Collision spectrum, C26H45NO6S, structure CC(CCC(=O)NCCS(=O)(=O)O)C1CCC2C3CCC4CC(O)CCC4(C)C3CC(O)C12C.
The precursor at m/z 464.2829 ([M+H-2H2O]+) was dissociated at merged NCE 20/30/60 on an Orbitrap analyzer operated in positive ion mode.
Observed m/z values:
"Mass","norm. int."
"81.069","0.77"
"93.070","0.42"
"95.085","0.39"
"105.069","0.32"
"107.085","0.39"
"119.085","0.37"
"126.022","1.00"
"133.101","0.33"
"161.132","0.35"
"201.163","0.44"
"208.064","0.41"
"464.283","0.36"
